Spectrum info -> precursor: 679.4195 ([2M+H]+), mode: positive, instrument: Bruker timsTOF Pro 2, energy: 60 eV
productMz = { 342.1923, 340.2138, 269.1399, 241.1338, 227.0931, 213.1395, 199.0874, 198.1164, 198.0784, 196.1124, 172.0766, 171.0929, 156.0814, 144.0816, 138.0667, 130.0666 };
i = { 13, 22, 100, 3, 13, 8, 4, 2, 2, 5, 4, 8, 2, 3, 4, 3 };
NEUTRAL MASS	339.2059
FORMULA	C19H25N5O
FRAGMENTS	340.2138 C19H26N5O+, 269.1399 C15H17N4O+, 227.0931 C12H11N4O+, 213.1395 C14H17N2+, 171.0929 C11H11N2+
SMILES	CC(C)n1cc(C(=O)N2CCc3c(CN4CCCC4)cccc32)nn1
